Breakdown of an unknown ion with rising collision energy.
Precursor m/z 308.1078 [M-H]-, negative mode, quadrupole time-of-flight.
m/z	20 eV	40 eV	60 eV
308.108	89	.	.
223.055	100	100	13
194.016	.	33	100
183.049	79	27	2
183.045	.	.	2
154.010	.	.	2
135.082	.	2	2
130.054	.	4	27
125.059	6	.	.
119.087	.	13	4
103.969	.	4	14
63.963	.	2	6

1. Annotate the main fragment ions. 183.049 C9H11O2S-, 119.087 C9H11-
2. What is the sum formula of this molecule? C14H19N3O3S
3. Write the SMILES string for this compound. CCCc1ccc(S(=O)(=O)Nc2nnc(CCC)o2)cc1
